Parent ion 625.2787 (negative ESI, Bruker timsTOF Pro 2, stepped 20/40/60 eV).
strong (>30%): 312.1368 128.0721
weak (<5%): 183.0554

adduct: [2M-H]-
formula: C17H19N3O3
smiles: O=C(O)C1CCN(C(=O)Cc2ccc(-n3cccn3)cc2)CC1
